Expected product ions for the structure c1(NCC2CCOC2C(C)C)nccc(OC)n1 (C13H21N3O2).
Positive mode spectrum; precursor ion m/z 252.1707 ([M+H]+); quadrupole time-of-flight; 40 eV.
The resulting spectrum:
intense, over 30%: 109.0401 [C5H5N2O+],126.0667 [C5H8N3O+],138.0667 [C6H8N3O+] | moderate, 5 to 30%: 67.0543 [C5H7+],69.0448 [C3H5N2+],70.0289,79.0545 [C6H7+],81.0700 [C6H9+],82.0284,83.0856 [C6H11+],109.1015 [C8H13+] | faint, up to 5%: 94.0404 [C4H4N3+]
CCS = 159.2
